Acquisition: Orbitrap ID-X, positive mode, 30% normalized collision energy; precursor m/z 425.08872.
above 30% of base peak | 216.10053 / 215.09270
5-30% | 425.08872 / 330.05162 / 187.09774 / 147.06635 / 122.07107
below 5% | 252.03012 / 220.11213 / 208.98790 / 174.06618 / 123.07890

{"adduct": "[M+H]+", "formula": "C18H15F3N4O3S", "fragments": "215.09270 C11H11N4O+, 187.09774 C10H11N4+, 174.06618 C9H8N3O+, 147.06635 C7H7N4+, 122.07107 C6H8N3+", "smiles": "O=S(=O)(NCCn1ccn2nc(-c3ccco3)cc12)c1ccc(C(F)(F)F)cc1"}
